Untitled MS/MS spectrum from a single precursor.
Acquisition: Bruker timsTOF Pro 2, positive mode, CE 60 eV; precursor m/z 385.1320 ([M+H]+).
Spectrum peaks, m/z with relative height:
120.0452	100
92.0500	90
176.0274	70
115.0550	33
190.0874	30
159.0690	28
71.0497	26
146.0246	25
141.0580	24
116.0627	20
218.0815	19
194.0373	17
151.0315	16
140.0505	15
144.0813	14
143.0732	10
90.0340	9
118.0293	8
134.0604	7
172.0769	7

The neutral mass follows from [M+H]+ as 385.1320 - 1.0073 = 384.1247 Da.
139 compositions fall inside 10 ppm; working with C21H21ClN2O3 (+1.7 ppm; RDBE 12).
Annotated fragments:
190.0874 C11H12NO2+, loss of C10H10ClNO
176.0274 C10H7ClN+, loss of C11H15NO3
146.0246 C8H4NO2+, loss of C13H18ClNO
120.0452 C7H6NO+, loss of C14H16ClNO2
115.0550 C9H7+, loss of C12H15ClN2O3
92.0500 C6H6N+, loss of C15H16ClNO3
71.0497 C4H7O+, loss of C17H15ClN2O2
Interpreted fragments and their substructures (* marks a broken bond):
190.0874 *c1cccc(NC(=O)C2CCCO2)c1
146.0246 *C(=O)Nc1cccc(C(*)=O)c1
92.0500 *Nc1cccc(*)c1
71.0497 *C1CCCO1
Spectrum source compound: O=C(Nc1cccc(C(=O)N2CCc3cc(Cl)ccc3C2)c1)C1CCCO1, C21H21ClN2O3.
